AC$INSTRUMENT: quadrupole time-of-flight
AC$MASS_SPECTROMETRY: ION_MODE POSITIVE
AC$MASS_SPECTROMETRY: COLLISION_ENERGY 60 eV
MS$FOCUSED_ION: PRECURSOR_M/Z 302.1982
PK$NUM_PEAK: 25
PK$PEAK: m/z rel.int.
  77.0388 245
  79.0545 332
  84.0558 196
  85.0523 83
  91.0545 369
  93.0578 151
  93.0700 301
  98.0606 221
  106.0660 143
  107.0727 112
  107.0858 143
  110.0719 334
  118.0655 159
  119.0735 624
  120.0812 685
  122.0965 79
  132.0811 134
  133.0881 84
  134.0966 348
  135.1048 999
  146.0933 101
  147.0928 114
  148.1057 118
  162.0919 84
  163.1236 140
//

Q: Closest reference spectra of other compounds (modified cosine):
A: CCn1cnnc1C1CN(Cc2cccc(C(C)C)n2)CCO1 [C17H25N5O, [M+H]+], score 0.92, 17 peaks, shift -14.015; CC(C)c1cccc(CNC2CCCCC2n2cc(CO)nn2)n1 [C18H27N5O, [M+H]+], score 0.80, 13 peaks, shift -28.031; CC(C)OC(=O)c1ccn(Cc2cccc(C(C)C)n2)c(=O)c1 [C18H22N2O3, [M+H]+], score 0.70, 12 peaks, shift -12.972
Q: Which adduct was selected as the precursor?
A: [M+H]+
Q: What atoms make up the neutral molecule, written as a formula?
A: C16H23N5O
Q: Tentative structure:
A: CC(C)c1cccc(CN2CCOC(c3nncn3C)C2)n1
